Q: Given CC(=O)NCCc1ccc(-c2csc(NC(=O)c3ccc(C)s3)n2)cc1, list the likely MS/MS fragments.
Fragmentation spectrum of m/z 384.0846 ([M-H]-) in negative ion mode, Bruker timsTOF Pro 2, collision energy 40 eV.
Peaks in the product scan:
mz,intensity
165.0127,999
97.0122,492
218.0641,456
215.0286,234
259.0768,131
384.0827,124
312.0394,86
187.0331,80
